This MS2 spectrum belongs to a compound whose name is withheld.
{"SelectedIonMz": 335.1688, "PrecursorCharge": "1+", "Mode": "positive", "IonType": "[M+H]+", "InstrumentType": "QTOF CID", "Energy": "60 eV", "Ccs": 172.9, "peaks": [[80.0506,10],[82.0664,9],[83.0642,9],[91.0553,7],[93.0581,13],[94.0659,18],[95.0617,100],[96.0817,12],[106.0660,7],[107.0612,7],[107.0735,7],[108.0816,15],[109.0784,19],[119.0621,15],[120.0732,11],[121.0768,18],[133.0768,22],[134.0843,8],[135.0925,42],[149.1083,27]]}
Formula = C17H20F2N4O
Smiles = Cn1nccc1C1CCCCN1CC(=O)Nc1c(F)cccc1F
